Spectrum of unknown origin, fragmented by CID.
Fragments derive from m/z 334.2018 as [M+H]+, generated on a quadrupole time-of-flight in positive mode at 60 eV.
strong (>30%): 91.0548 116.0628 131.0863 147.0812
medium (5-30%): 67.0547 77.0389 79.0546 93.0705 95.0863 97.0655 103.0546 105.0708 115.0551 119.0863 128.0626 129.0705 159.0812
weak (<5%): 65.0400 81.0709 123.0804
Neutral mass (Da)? 333.1940. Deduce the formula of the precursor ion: C19H28NO4+. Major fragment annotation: 131.0863 C10H11+, 116.0628 C9H8+, 91.0548 C7H7+. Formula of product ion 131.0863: C10H11+. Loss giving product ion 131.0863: C9H17NO4. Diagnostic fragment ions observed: 91.0548 = benzyl/tropylium; 77.0389 = phenyl. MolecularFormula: C19H27NO4. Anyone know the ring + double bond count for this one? 7. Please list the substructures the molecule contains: carboxylic acid; amide; benzene ring. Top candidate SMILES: Cc1cccc(CC(CNC(=O)CCC2CCOCC2)C(=O)O)c1. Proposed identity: 2-[(3-methylphenyl)methyl]-3-[3-(oxan-4-yl)propanamido]propanoic acid.
